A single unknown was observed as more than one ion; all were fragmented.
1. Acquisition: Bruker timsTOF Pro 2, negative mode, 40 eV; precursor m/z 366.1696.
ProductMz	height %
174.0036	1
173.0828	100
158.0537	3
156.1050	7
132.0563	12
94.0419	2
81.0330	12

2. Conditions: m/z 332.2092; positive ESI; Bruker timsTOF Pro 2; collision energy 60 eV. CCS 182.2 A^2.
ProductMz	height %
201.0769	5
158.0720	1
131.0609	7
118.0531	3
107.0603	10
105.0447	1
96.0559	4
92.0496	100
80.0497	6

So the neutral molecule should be 331.2002 from 366.1696 as [M+Cl]-; 331.2019 from 332.2092 as [M+H]+.
FORMULA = C17H25N5O2
FRAGMENTS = from the [M+Cl]- precursor, 173.0828 C9H9N4-; 156.1050 C8H14NO2-; 81.0330 C5H5O-
SMILES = c1(NC(=O)NCC(C)(O)C(C)CC)ccnn1Cc1ccccn1
